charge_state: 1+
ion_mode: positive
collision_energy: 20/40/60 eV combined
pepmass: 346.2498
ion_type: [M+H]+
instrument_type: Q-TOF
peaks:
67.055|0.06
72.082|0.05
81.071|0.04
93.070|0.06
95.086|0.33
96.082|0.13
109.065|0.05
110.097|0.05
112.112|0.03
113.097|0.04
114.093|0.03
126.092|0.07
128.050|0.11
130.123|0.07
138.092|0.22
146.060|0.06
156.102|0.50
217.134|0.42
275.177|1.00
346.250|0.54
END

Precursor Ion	C20H32N3O2+
Neutral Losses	C4H9N (pyrrolidine) to 275.177
Formula	C20H31N3O2
Groups	alcohol; tertiary amine; urea; benzene ring; piperidine; pyrrolidine
Smiles	O=C(NCC(c1ccccc1)N1CCCC1)N1CCC(CCO)CC1
